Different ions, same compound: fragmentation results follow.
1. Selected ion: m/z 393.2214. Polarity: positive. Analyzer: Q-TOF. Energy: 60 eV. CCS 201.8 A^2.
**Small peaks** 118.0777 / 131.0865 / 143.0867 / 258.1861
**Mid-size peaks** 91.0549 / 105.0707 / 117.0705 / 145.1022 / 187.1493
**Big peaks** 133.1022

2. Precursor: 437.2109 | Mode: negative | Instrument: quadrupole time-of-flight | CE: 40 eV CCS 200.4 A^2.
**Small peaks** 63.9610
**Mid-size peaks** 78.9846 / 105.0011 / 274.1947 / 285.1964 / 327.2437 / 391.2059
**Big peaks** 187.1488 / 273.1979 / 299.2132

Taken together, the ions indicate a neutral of 392.2141 from 393.2214 as [M+H]+, 392.2127 from 437.2109 as [M+HCOO]-.
{"formula": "C21H32N2O3S", "fragments": "from the [M+H]+ precursor, 187.1493 C14H19+, 145.1022 C11H13+, 133.1022 C10H13+, 105.0707 C8H9+, 91.0549 C7H7+", "smiles": "CC(C)c1ccc(C2(C(=O)NCCN3CCS(=O)(=O)CC3)CCCC2)cc1"}
